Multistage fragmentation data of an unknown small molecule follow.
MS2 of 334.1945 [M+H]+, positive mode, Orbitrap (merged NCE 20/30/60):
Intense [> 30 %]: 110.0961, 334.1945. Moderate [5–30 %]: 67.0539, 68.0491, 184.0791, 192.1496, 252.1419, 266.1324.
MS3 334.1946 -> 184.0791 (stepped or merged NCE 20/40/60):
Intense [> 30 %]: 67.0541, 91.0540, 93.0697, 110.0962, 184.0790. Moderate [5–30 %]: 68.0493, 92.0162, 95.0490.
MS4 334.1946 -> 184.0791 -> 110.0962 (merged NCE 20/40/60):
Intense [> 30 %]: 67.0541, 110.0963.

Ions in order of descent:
C18H28N3OS+ -(C9H14N2)-> C9H14NOS+ -(C2H2OS)-> C7H12N+
Candidate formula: C18H27N3OS
Output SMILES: Cc1cnn(C2CC3CCC(C2)N3C(=O)CSC2CCCC2)c1
